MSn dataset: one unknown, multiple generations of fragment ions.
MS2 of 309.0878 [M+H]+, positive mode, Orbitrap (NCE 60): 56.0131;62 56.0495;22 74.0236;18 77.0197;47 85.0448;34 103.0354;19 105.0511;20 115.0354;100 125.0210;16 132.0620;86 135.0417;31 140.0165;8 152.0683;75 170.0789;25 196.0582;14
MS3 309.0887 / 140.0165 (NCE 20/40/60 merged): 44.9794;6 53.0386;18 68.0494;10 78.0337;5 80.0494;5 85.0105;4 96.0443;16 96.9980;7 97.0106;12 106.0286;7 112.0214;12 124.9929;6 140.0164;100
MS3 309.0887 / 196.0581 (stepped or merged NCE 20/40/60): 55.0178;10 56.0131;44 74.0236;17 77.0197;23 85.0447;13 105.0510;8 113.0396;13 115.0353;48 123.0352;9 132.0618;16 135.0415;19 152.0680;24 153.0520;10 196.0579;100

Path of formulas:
C12H16F3N2O2S+, minus C6H10F3NO gives C6H6NOS+
C12H16F3N2O2S+, minus C5H7NS gives C7H9F3NO2+
Formula	C12H15F3N2O2S
Smiles	OC1(C(F)(F)F)CCN(C(=O)Nc2cscc2C)CC1
